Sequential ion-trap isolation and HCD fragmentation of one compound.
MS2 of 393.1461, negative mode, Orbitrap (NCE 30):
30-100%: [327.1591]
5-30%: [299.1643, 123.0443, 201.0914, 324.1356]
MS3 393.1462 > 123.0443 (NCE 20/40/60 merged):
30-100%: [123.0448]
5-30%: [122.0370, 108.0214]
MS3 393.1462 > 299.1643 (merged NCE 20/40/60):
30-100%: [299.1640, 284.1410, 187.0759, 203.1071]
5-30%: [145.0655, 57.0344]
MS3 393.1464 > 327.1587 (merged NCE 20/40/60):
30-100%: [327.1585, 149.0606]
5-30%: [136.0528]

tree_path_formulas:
C21H26ClO5- -(C14H19ClO3)-> C7H7O2-
C21H26ClO5- -(C2H3ClO2)-> C19H23O3-
C21H26ClO5- -(CH3ClO)-> C20H23O4-
What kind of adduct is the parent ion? [M+Cl]-
Give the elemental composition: C21H26O5
What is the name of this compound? prednisone
Structure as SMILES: CC12C=CC(=O)C=C1CCC1C2C(=O)CC2(C)C1CCC2(O)C(=O)CO
